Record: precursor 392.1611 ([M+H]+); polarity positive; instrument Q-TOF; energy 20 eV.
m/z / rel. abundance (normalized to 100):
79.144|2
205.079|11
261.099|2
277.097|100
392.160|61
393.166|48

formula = C17H24F3N3O2S
precursor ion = C17H25F3N3O2S+
smiles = CC1CCC(N2CCN(S(=O)(=O)c3ccc(C(F)(F)F)nc3)CC2)CC1
